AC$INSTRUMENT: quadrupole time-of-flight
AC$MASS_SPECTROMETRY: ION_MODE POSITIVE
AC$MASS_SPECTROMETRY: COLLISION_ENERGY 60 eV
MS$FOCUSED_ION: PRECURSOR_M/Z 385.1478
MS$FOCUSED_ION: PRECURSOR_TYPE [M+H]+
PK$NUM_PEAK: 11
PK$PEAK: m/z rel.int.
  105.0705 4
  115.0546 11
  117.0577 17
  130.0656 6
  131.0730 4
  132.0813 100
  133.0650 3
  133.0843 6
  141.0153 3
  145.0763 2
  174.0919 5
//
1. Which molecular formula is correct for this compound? C20H18F2N4O2
2. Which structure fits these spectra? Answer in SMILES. CC(=O)Nc1cccc2c1CCN(Cc1noc(-c3ccc(F)cc3F)n1)C2
